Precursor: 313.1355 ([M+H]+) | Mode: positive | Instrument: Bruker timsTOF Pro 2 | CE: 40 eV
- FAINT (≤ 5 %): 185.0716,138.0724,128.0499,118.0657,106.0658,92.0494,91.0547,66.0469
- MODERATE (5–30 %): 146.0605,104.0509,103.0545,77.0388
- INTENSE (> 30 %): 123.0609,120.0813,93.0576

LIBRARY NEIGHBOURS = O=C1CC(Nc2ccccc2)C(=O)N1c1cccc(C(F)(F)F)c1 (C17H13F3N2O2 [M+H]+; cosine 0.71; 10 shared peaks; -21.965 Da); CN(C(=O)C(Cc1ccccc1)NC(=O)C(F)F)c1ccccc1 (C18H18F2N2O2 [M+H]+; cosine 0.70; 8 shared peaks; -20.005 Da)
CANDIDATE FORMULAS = C18H17FN2O2 (+2.6 ppm), C17H22ClFO2 (-3.2 ppm), C13H23F2O4P (-6.3 ppm), C14H23ClF2O3 (-6.9 ppm), C15H18F6 (-9.8 ppm); 40 CHNOPSFCl formulas within 10 ppm
FORMULA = C18H17FN2O2
SMILES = c1ccc(F)c(CCN2C(=O)CC(Nc3ccccc3)C2=O)c1
NAME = 1-[2-(2-fluorophenyl)ethyl]-3-(phenylamino)pyrrolidine-2,5-dione
